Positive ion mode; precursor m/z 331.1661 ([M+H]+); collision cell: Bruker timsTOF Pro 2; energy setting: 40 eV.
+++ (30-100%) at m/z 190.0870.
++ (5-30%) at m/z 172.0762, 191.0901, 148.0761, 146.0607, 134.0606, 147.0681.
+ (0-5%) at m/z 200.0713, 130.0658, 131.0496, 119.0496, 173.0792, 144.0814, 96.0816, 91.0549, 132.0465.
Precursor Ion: C18H23N2O4+
Formula: C18H22N2O4
Groups: amide, lactam, alcohol, benzene ring
Smiles: CC(O)(CN1Cc2ccccc2C1=O)C(=O)N1CC(O)(C2CC2)C1
